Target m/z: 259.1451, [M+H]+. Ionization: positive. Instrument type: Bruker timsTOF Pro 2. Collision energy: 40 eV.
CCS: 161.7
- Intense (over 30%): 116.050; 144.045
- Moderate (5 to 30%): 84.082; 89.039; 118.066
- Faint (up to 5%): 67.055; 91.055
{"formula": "C15H18N2O2", "precursor_ion": "C15H19N2O2+", "fragments": "144.045 C9H6NO+, 118.066 C8H8N+, 116.050 C8H6N+, 84.082 C5H10N+", "smiles": "COC1CCCC1NC(=O)c1cc2ccccc2[nH]1"}
